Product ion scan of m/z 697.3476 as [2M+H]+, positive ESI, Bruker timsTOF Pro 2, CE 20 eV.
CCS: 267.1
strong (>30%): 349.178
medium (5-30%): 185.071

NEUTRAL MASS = 348.1699
FORMULA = C19H20N6O
PRECURSOR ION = C38H41N12O2+
FRAGMENTS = 349.178 C19H21N6O+; 185.071 C11H9N2O+
GROUPS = amide, benzene ring, piperazine, pyrazole
SMILES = Cn1cc(C(=O)N2CCN(c3cnccn3)CC2)c(-c2ccccc2)n1
